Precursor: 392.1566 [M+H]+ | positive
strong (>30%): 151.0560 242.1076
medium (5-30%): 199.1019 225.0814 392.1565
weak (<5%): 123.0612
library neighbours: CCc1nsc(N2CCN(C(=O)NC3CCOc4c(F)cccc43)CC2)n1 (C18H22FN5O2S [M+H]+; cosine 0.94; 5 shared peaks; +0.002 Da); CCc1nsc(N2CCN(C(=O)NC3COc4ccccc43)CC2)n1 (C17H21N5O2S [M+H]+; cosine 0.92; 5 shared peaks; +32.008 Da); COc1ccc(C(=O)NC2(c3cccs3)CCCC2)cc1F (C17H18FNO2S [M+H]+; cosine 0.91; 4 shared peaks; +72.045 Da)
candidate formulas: C19H28Cl2FNO2 (+3.1 ppm), C18H22FN5O2S (+3.8 ppm), C13H22F5N5OS (+7.2 ppm), C16H22N7O3P (-7.3 ppm), C15H31Cl2NO6 (-9.0 ppm); 109 CHNOPSFCl formulas within 10 ppm
formula: C18H22FN5O2S
fragments: 151.0560 C9H8FO+
rdbe: 10
smiles: Cc1nsc(N2CCCN(C(=O)NC3CCOc4c(F)cccc43)CC2)n1
instrument: Bruker timsTOF Pro 2
collision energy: 20 eV
ccs: 183.4
